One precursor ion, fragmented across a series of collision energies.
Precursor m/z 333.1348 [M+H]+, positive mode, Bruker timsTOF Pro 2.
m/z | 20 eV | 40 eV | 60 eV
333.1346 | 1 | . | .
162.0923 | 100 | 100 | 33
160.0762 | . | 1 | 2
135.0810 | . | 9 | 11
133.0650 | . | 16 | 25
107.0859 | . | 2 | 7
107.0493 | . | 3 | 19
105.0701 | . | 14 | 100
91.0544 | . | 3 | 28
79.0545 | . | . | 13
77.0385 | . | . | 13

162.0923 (C10H12NO+) is most intense at low collision energy but is overtaken by 105.0701 (C8H9+) at high collision energy.
1. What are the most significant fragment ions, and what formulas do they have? 162.0923 C10H12NO+; 135.0810 C9H11O+; 133.0650 C9H9O+; 107.0493 C7H7O+; 105.0701 C8H9+; 91.0544 C7H7+; 79.0545 C6H7+; 77.0385 C6H5+
2. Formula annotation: C19H16N4O2
3. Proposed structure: N#Cc1ccc(-c2nnc(CN3CCOc4ccccc4C3)o2)cc1
